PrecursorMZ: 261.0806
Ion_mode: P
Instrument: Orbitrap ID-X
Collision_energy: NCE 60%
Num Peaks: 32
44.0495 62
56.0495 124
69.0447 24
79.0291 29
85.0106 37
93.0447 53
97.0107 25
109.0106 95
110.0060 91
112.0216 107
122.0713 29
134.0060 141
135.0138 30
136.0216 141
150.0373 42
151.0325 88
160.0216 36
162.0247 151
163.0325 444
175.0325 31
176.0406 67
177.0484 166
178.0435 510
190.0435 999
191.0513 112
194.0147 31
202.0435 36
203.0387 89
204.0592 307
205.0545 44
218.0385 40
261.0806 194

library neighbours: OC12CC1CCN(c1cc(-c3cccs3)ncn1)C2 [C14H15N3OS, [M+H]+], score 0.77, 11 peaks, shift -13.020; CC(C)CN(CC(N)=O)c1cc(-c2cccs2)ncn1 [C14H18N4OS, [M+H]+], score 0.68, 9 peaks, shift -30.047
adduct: [M+H]+
neutral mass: 260.0732
formula: C12H12N4OS
fragments: 204.0592 C10H10N3S+, 203.0387 C9H7N4S+, 190.0435 C9H8N3S+, 178.0435 C8H8N3S+, 163.0325 C8H7N2S+, 162.0247 C8H6N2S+, 56.0495 C3H6N+, 44.0495 C2H6N+
smiles: O=C1CN(c2cc(-c3cccs3)ncn2)CCN1
